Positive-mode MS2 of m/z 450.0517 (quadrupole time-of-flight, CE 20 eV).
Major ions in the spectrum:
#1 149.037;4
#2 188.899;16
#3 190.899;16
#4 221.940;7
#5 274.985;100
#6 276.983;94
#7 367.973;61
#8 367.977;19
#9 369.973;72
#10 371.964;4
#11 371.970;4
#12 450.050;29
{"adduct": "[M+H]+", "formula": "C16H24BrN3O3S2", "smiles": "CN(C1CCCCC1)S(=O)(=O)N1CCN(C(=O)c2ccc(Br)s2)CC1"}
